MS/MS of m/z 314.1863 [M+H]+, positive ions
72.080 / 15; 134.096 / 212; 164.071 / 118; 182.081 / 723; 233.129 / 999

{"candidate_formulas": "C18H23N3O2 (0.0 ppm), C10H25ClFN7O (-0.9 ppm), C13H26F3N3S (-3.0 ppm), C15H24FN3O3 (-3.7 ppm); 13 CHNOPSFCl formulas within 5 ppm", "formula": "C18H23N3O2", "smiles": "c1(C(=O)N2CCCC2c2cccn2C)cc(C)c(CC)[nH]c1=O", "instrument": "Orbitrap ID-X", "collision_energy": "15% (normalized)"}
